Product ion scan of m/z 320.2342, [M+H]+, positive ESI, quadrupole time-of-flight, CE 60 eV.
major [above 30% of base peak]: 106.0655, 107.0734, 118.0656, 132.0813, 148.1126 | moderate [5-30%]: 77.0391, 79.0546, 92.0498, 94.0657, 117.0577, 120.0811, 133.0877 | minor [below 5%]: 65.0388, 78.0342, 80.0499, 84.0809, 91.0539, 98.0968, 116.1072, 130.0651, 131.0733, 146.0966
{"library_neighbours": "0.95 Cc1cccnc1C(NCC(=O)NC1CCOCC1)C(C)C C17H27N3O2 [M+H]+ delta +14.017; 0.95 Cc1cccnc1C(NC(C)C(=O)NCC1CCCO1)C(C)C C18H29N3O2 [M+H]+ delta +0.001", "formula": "C18H29N3O2", "groups": "amide, secondary amine, pyridine, morpholine", "smiles": "Cc1cccnc1C(NCC(=O)N1CC(C)OC(C)C1)C(C)C"}
